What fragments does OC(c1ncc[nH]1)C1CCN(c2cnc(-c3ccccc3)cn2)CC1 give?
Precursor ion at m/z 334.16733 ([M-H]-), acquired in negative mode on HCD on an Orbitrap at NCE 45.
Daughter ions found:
dominant (> 30 %): 95.02453 [C4H3N2O-],67.02962 [C3H3N2-],170.07176 [C10H8N3-],133.07649 [C8H9N2-],222.09293
intermediate (5–30 %): 168.04591,196.08731 [C12H10N3-],83.04967 [C5H7O-],123.04458,41.99808,238.13437 [C15H16N3-],131.06085 [C8H7N2-],125.04016
minor (≤ 5 %): 145.07651 [C9H9N2-],266.12939 [C16H16N3O-],266.08301
